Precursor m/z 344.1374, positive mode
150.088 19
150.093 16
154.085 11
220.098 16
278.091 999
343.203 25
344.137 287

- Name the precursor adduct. [M+Na]+
- If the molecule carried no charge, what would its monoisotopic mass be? 321.1477
- Formula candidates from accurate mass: C12H24F4NO2P (+0.3 ppm), C10H21FN7O2P (+1.1 ppm), C19H19N3O2 (+1.4 ppm), C11H20F5N3O2 (+1.9 ppm), C12H24FN5S2 (+7.7 ppm); 34 CHNOPSFCl formulas within 10 ppm
- Best-fit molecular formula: C19H19N3O2
- Which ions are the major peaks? 278.091 C14H13N3NaO2+
- Anyone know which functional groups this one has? amide; benzene ring; pyridine
- Suggested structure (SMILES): c1(NC(=O)CNC(=O)C2CC3C=CC2C3)cccc2cccnc12
- Instrument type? Bruker timsTOF Pro 2
- Energy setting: stepped 20/40/60 eV
- Collision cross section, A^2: 184.8
